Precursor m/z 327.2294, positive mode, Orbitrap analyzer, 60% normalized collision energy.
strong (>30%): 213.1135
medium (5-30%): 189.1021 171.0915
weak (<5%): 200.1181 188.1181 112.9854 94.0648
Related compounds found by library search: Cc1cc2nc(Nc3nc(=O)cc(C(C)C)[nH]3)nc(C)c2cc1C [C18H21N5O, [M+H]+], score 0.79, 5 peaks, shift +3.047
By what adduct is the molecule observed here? [M+H]+
Suggest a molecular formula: C18H26N6
Molecular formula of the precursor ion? C18H27N6+
Peak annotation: 213.1135 C12H13N4+, 171.0915 C11H11N2+
DBE: 9
Resolved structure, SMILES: CCCCN1CN=C(Nc2nc(C)c3cc(CC)ccc3n2)NC1
So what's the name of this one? N-(5-butyl-1,4,5,6-tetrahydro-1,3,5-triazin-2-yl)-6-ethyl-4-methylquinazolin-2-amine
